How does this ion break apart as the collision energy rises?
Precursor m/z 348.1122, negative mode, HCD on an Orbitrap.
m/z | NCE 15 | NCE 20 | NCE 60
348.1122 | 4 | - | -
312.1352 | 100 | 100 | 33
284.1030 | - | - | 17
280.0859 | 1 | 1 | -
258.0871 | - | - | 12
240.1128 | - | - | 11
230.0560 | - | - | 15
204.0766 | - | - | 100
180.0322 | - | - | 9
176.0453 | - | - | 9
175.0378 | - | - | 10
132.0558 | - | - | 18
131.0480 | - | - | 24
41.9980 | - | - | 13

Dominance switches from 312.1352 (C17H18N3O3-) to 204.0766 (C10H10N3O2-) across the collision energy range.
Adduct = [M+Cl]-
Fragments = 312.1352 C17H18N3O3-, 284.1030 C15H14N3O3-, 258.0871 C13H12N3O3-, 230.0560 C11H8N3O3-, 204.0766 C10H10N3O2-, 175.0378 C8H5N3O2-, 132.0558 C7H6N3-, 131.0480 C7H5N3-
Formula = C17H19N3O3
Smiles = CCOC(=O)c1cnn2ccc(NC(=O)C3CC=CCC3)cc12
